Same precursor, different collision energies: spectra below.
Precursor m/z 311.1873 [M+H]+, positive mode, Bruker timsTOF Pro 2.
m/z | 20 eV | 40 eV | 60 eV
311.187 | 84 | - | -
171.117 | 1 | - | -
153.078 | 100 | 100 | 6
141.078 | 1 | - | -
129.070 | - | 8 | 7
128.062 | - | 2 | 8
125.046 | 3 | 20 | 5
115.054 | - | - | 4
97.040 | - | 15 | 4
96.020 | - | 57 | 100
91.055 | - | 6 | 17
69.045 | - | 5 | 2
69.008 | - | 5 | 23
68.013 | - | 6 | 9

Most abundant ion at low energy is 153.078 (C6H9N4O+); at high energy it is 96.020 (C3H2N3O+).
Fragments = 153.078 C6H9N4O+; 125.046 C4H5N4O+; 96.020 C3H2N3O+; 91.055 C7H7+
Formula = C18H22N4O
Smiles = C12(CCCC1)CN(C(=O)c1cnnn1CC)C2c1ccccc1
